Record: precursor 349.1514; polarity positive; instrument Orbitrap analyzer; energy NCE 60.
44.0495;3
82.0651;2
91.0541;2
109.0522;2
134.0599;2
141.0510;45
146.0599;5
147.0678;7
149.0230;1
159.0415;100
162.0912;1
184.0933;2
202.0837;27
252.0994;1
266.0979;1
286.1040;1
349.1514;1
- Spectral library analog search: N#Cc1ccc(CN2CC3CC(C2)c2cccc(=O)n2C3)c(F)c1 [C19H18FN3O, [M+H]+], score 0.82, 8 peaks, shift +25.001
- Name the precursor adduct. [M+H]+
- Formula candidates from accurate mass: C22H18F2N2 (+0.9 ppm), C19H19F3N2O (-2.4 ppm), C14H22F2N4O2S (+2.8 ppm), C11H21ClF4N6 (-3.2 ppm), C19H25ClN2S (+4.1 ppm); 32 CHNOPSFCl formulas within 5 ppm
- Neutral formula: C19H19F3N2O
- Formula, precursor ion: C19H20F3N2O+
- Connectivity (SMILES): O=c1cccc2n1CC1CC2CN(Cc2cccc(C(F)(F)F)c2)C1
